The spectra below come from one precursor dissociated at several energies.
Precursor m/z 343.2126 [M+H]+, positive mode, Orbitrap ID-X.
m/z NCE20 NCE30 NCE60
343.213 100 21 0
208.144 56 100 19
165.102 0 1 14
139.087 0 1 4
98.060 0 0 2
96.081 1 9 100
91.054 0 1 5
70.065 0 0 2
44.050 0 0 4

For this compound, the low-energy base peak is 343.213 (C19H27N4O2+) and the high-energy base peak is 96.081 (C6H10N+).
- Interpreted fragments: 208.144 C11H18N3O+, 165.102 C9H13N2O+, 96.081 C6H10N+
- Identify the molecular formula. C19H26N4O2
- Proposed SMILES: CC(C)c1nnc(C2CCN(CC(=O)NCc3ccccc3)CC2)o1
